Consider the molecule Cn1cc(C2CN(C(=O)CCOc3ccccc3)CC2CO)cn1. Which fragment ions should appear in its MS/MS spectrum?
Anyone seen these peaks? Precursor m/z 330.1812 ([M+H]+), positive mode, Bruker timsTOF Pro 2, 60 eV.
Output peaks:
mz	Int.	ion
77.039	465	C6H5+
79.055	157	C6H7+
80.049	149	C5H6N+
83.061	267	C4H7N2+
94.066	298	C6H8N+
95.061	1000	C5H7N2+
106.066	137	C7H8N+
121.077	346	C7H9N2+
132.069	158	C8H8N2+
133.076	246	C8H9N2+
135.092	298	C8H11N2+
153.103	132	C8H13N2O+
CCS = 186.3
